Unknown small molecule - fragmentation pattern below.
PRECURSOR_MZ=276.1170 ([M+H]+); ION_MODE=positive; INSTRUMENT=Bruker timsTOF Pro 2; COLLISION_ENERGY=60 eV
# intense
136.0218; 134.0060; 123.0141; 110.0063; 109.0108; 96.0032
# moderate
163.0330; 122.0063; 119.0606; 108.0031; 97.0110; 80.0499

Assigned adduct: [M+H]+. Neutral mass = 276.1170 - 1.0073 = 275.1097 Da.
With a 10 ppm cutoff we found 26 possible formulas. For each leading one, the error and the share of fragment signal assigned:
C14H17N3OS +1.8 ppm, 100%
C11H18FN3O2S -2.4 ppm, 90%
C12H22NO2PS -4.2 ppm, 87%
C13H22ClNOS -4.9 ppm, 72%
C7H14FN9S +7.4 ppm, 100%
Peak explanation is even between C14H17N3OS and C7H14FN9S. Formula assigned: C14H17N3OS (+1.8 ppm, RDBE 8).
Consistent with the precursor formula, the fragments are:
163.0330 C8H7N2S+, loss of C6H11NO
119.0606 C7H7N2+, loss of C7H11NOS
80.0499 C5H6N+, loss of C9H12N2OS
Explained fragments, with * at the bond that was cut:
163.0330 *c1cncc(-c2cccs2)n1
80.0499 *C1CCN(*)CC1
Taken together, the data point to s1cccc1-c1cncc(N2CCC(OC)CC2)n1 (C14H17N3OS).
